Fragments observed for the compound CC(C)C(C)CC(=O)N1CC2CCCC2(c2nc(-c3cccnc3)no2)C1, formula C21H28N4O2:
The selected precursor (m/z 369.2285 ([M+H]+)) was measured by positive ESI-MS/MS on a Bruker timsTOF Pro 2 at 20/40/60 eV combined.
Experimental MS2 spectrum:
strong (>30%): 110.097 257.140 369.229
medium (5-30%): 81.070 95.086 120.056 121.040 138.092 214.098
weak (<5%): 85.101 93.070 105.045
CCS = 193.7
